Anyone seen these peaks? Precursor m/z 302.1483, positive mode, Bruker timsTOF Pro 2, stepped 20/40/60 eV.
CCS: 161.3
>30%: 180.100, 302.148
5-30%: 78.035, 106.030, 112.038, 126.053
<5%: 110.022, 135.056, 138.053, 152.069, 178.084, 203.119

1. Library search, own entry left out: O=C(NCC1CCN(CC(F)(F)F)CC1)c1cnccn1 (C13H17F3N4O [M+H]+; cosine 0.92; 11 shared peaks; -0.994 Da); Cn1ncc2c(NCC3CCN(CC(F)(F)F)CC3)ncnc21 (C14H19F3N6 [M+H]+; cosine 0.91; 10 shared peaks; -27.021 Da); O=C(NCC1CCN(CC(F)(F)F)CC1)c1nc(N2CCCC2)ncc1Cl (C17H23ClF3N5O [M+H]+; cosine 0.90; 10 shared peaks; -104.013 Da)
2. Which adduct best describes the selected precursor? [M+H]+
3. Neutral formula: C14H18F3N3O
4. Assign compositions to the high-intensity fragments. 180.100 C8H13F3N+, 126.053 C4H7F3N+, 112.038 C3H5F3N+
5. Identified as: N-{[1-(2,2,2-trifluoroethyl)piperidin-4-yl]methyl}pyridine-2-carboxamide
6. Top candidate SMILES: O=C(NCC1CCN(CC(F)(F)F)CC1)c1ccccn1
